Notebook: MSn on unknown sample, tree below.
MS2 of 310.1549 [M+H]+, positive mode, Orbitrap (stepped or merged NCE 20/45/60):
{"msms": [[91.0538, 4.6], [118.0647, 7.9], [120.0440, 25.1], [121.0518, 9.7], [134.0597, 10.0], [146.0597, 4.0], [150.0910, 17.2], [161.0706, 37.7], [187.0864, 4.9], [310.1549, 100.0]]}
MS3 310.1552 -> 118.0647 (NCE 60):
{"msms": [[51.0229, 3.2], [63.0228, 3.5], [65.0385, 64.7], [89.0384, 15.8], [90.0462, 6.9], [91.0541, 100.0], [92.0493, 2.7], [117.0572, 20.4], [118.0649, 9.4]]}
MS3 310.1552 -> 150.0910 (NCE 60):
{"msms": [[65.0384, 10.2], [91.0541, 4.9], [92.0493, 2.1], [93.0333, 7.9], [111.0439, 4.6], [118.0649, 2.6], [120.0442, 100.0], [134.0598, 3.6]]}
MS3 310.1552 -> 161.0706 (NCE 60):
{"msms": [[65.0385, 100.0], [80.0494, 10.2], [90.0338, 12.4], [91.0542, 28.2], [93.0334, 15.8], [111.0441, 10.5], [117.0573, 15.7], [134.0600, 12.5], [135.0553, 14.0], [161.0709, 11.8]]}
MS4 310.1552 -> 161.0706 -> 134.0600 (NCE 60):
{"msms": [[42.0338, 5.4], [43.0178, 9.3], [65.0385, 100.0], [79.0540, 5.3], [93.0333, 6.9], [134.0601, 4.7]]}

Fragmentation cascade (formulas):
C18H20N3O2+ -(C10H12N2O2)-> C8H8N+
C18H20N3O2+ -(C9H8N2O)-> C9H12NO+
C18H20N3O2+ -(C9H11NO)-> C9H9N2O+ -(CHN)-> C8H8NO+
Q: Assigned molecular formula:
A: C18H19N3O2
Q: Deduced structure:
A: COc1ccccc1N1CCN(c2nc3ccccc3o2)CC1
